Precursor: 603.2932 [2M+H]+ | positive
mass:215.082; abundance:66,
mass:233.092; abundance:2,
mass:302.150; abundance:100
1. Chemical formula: C16H19N3O3
2. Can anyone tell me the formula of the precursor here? C32H39N6O6+
3. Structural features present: amide, nitrile, benzene ring, morpholine
4. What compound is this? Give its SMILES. N#CCCCC(=O)Nc1cccc(C(=O)N2CCOCC2)c1
5. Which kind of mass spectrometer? Bruker timsTOF Pro 2
6. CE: 40 eV
7. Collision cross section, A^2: 235.2
